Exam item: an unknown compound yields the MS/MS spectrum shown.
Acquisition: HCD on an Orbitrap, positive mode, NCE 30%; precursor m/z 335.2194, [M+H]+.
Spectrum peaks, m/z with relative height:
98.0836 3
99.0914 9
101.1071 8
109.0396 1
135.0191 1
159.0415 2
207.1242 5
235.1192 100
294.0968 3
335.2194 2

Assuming [M+H]+, subtracting the adduct gives 335.2194 - 1.0073 = 334.2121 Da for the neutral.
Within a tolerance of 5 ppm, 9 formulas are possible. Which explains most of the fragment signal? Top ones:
C16H26N6O2 +1.2 ppm, 96%
C13H27FN6O3 -2.2 ppm, 94%
C14H31N4O3P -3.8 ppm, 90%
C11H27ClN10 +3.8 ppm, 20%
Note: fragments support C16H26N6O2 best. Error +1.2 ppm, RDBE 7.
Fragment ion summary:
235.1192 C11H15N4O2+, loss of C5H12N2
207.1242 C10H15N4O+, loss of C6H12N2O
101.1071 C5H13N2+, loss of C11H14N4O2
99.0914 C5H11N2+, loss of C11H16N4O2
Conclusion: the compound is CN1CCN(C(=O)Cc2[nH]ncc2C(=O)N2CCN(C)CC2)CC1, formula C16H26N6O2.
